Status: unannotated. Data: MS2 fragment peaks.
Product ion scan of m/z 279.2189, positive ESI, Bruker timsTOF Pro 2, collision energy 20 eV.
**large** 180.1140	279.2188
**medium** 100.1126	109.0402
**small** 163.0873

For [M+H]+ the neutral molecule weighs 279.2189 - 1.0073 = 278.2116.
Accurate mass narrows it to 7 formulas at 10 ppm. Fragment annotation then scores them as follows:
C12H27FN4O2 -0.6 ppm, 8%
C13H31N2O2P -2.5 ppm, 8%
C15H26N4O +3.5 ppm, 100%
C8H23FN10 +9.0 ppm, 8%
Unlike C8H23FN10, C15H26N4O can explain m/z 163.0873, namely as C9H11N2O+.
Formula C15H26N4O matches the most product ion signal (+3.5 ppm, 5 rings plus double bonds).
How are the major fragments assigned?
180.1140 C9H14N3O+, loss of C6H13N
109.0402 C5H5N2O+, loss of C10H22N2
100.1126 C6H14N+, loss of C9H13N3O
Fragment-to-structure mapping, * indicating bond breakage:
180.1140 *C(C)(C)CNC(=O)c1n[nH]cc1C
109.0402 *C(=O)c1n[nH]cc1C
100.1126 *N1CCCC(C)C1
It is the C15H26N4O compound drawn as Cc1c[nH]nc1C(=O)NCC(C)(C)N1CCCC(C)C1.
